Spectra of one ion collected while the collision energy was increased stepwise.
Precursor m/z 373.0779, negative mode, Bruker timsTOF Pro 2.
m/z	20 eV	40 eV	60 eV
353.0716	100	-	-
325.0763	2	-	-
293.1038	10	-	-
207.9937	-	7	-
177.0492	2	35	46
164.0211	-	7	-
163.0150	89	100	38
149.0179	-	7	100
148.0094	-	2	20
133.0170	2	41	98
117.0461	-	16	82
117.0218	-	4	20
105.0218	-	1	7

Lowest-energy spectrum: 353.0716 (C17H13N4O3S-) on top. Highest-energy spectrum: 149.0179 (C7H5N2S-) on top.
adduct: [M-H]-
fragments: 353.0716 C17H13N4O3S-, 177.0492 C9H9N2S-, 163.0150 C7H3N2O3-, 149.0179 C7H5N2S-, 117.0461 C7H5N2-
formula: C17H15FN4O3S
smiles: c1(NC(=O)CSc2nc3ccccc3n2CC)cc([N+](=O)[O-])ccc1F
